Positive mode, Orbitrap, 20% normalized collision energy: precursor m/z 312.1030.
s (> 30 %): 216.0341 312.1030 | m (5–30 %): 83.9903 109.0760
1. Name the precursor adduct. [M+H]+
2. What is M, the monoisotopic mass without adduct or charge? 311.0953
3. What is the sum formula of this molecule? C14H13N7S
4. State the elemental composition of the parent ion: C14H14N7S+
5. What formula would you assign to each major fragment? 216.0341 C9H6N5S+, 109.0760 C6H9N2+
6. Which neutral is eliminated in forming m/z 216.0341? C5H8N2
7. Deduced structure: Cc1cc(C)n(Cc2nnc3sc(-c4ccncc4)nn23)n1
